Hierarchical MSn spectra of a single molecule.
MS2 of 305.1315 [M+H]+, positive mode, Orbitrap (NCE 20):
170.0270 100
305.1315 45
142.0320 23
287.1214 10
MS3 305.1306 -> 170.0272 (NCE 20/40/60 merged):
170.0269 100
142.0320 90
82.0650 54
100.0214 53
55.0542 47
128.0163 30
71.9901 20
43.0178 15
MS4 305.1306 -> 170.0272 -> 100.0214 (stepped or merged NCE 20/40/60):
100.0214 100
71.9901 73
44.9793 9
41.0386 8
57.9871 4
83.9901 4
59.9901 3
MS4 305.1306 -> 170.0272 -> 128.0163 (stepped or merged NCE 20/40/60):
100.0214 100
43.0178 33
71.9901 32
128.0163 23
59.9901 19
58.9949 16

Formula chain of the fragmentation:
C16H21N2O2S+ -(C9H13N)-> C7H8NO2S+ -(C3H2O2)-> C4H6NS+
C16H21N2O2S+ -(C9H13N)-> C7H8NO2S+ -(C2H2O)-> C5H6NOS+
{"formula": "C16H20N2O2S", "smiles": "CCc1cccc(C)c1NC(=O)CSc1nc(C)c(C)o1"}
